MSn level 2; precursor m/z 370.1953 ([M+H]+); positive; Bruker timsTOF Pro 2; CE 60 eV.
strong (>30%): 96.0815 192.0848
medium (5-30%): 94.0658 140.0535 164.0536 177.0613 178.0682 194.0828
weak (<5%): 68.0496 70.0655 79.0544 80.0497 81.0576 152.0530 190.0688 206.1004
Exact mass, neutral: 369.1875
Which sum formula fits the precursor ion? C21H28N3OS+
Annotate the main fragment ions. 192.0848 C11H14NS+; 164.0536 C9H10NS+; 96.0815 C6H10N+
Suggest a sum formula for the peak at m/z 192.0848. C11H14NS+
Fragment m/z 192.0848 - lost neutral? C10H14N2O
What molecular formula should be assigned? C21H27N3OS
How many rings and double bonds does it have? 10
Substructures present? amide; tertiary amine; benzene ring; piperidine; thiazole
Canonical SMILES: Cc1ccccc1NC(=O)CN1CCC(c2nc3c(s2)CCCC3)CC1
Which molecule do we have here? N-(2-methylphenyl)-2-[4-(4,5,6,7-tetrahydro-1,3-benzothiazol-2-yl)piperidin-1-yl]acetamide
